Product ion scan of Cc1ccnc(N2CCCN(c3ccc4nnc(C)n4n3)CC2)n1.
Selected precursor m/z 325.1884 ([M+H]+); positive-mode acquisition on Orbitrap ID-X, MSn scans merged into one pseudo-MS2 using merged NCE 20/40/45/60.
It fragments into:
"325.1879","1.000"
"188.0929","0.439"
"150.1024","0.333"
"122.0711","0.260"
"162.0773","0.196"
"190.1085","0.195"
"148.0867","0.096"
"65.0384","0.087"
"135.0663","0.086"
"111.0551","0.063"
"136.0867","0.063"
"66.0337","0.054"
"57.0446","0.054"
"176.1181","0.053"
"92.0493","0.051"
"118.0523","0.042"
